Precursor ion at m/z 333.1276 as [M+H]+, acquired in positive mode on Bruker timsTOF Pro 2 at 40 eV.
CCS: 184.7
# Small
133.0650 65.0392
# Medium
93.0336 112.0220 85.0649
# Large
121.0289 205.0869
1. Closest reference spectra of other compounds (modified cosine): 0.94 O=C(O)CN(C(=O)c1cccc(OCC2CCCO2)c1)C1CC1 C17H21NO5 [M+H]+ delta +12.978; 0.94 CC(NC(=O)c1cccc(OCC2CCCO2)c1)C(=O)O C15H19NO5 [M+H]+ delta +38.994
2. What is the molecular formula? C17H20N2O3S
3. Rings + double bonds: 9
4. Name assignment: N-[(4-methyl-1,3-thiazol-2-yl)methyl]-3-[(oxolan-2-yl)methoxy]benzamide
5. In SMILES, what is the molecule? c1(C)csc(CNC(=O)c2cccc(OCC3CCCO3)c2)n1
